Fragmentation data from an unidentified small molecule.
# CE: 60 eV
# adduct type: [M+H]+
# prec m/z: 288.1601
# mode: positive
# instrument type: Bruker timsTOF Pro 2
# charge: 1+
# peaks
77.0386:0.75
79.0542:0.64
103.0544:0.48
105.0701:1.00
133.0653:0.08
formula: C17H21NO3
smiles: Cc1cc(C)cc(C(=O)OCC2CC(=O)N(C3CC3)C2)c1
name: (1-cyclopropyl-5-oxopyrrolidin-3-yl)methyl 3,5-dimethylbenzoate
